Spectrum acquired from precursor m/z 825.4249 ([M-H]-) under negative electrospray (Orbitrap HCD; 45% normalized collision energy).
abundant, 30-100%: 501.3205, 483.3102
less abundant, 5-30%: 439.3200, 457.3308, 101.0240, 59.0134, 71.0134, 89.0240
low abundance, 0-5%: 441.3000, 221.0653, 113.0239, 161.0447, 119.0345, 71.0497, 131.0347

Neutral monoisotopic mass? 826.4351. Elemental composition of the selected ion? C42H65O16-. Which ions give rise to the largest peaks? 501.3205 C30H45O6-, 483.3102 C30H43O5-, 439.3200 C29H43O3-. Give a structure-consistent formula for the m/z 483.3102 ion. C30H43O5-. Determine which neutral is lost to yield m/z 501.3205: C12H20O10. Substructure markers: 113.0239 = hexuronic-acid or hexose ring fragment, 59.0134 = acetate or sugar cross-ring ion. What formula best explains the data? C42H66O16. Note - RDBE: 10. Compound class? Prenol lipids / Terpene glycosides. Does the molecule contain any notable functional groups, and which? carboxylic acid, ester, alcohol, glycoside. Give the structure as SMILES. CC1CCC2(C(=O)OC3OC(COC4OC(CO)C(O)C(O)C4O)C(O)C(O)C3O)CCC3(C)C(=CCC4C5(C)CCC(O)C(C)(C(=O)O)C5CCC43C)C2C1(C)O.
